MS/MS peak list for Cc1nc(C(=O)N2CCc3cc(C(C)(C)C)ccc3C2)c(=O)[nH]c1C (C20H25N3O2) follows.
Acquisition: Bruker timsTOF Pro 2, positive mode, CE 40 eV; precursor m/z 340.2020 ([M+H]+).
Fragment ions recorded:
5-30%: m/z 125.072 95.061 82.029
above 30% of base peak: m/z 190.160 188.144 151.051 134.097 123.056
CCS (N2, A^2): 191.7
